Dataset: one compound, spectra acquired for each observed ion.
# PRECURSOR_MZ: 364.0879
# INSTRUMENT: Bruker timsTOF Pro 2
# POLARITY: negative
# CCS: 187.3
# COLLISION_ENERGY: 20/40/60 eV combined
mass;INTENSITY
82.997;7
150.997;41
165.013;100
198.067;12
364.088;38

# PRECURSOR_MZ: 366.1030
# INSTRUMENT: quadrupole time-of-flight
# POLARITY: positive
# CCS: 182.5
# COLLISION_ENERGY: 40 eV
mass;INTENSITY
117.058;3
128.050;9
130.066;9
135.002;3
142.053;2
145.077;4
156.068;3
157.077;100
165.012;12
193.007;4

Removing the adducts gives 365.0952 from 364.0879 as [M-H]-; 365.0957 from 366.1030 as [M+H]+.
FORMULA: C18H15N5O2S
FRAGMENTS: from the [M+H]+ precursor, 193.007 C8H5N2O2S+, 165.012 C7H5N2OS+, 157.077 C10H9N2+, 145.077 C9H9N2+, 128.050 C9H6N+
SMILES: O=C(Cn1cnc2sccc2c1=O)NCc1cnn(-c2ccccc2)c1
